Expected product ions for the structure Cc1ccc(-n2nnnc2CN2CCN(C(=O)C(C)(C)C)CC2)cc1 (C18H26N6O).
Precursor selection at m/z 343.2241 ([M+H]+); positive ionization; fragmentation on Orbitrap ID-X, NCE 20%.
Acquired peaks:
• 57.070 = 115
• 99.091 = 67
• 183.149 = 1000
